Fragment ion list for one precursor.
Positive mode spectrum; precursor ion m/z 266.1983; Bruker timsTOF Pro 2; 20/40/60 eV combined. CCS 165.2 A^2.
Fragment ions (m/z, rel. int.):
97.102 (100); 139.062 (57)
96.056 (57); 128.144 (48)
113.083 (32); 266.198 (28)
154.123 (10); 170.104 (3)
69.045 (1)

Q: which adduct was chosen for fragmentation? [M+H]+
Which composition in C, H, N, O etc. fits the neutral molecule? C13H23N5O
Give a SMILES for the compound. C1CCCCC(N(C)C(=O)NCc2ncn(C)n2)C1
